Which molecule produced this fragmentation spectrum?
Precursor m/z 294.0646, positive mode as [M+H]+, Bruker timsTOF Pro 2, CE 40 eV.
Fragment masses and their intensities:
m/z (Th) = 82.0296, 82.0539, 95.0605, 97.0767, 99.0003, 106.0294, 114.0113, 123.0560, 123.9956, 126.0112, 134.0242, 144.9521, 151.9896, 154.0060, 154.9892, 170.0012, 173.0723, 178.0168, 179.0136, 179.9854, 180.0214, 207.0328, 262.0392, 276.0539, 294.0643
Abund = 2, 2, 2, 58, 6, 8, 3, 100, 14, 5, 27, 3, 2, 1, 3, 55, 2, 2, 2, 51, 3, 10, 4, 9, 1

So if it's [M+H]+, the molecule itself is 294.0646 - 1.0073 = 293.0573 Da.
Accurate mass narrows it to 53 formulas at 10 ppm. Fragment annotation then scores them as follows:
C13H12ClN3O3 +2.1 ppm, 98%
C12H12N3O4P +2.7 ppm, 99%
C11H8FN5O4 +4.4 ppm, 96%
C7H13ClN7O2P +5.6 ppm, 98%
C12H12N3O4P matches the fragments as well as C13H12ClN3O3; still, the formula is C13H12ClN3O3 (+2.1 ppm, RDBE 9).
Annotated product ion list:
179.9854 C8H3ClNO2+, loss of C5H10N2O
170.0012 C7H5ClNO2+, loss of C6H8N2O
134.0242 C7H4NO2+, loss of C6H9ClN2O
123.0560 C6H7N2O+, loss of C7H6ClNO2
97.0767 C5H9N2+, loss of C8H4ClNO3
Substructure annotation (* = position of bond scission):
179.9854 *C(=O)Nc1ccc(Cl)c(C(*)=O)c1
170.0012 *Nc1ccc(Cl)c(C(=O)O)c1
134.0242 *Nc1ccc(*)c(C(=O)O)c1
123.0560 *C(=O)c1cc(C)nn1C
The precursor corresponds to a C13H12ClN3O3 species with structure Cc1cc(C(=O)Nc2ccc(Cl)c(C(=O)O)c2)n(C)n1.
Heads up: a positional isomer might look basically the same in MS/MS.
